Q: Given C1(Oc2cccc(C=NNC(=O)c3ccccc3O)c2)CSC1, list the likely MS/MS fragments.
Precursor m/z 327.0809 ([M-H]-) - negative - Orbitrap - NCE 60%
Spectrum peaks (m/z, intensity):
picco 41.9980: 32; picco 58.9955: 6; picco 91.0182: 11; picco 92.0261: 30; picco 93.0339: 100; picco 107.0497: 4; picco 108.0210: 6; picco 118.0291: 68; picco 133.0651: 5; picco 135.0557: 5; picco 136.0396: 47; picco 143.0493: 8; picco 145.0652: 10
